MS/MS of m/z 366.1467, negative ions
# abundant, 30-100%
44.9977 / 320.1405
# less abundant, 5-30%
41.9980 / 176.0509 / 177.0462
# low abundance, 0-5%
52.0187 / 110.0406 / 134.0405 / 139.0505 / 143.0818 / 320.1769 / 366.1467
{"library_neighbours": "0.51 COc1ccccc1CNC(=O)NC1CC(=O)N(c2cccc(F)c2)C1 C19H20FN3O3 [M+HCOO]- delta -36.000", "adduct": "[M+HCOO]-", "formula": "C16H20FN3O3", "fragments": "320.1405 C16H19FN3O3-, 41.9980 CNO-", "smiles": "O=C(NC1CC(=O)N(c2cccc(F)c2)C1)N1CCC(O)CC1", "instrument": "Orbitrap ID-X", "collision_energy": "stepped or merged NCE 15/20/60"}
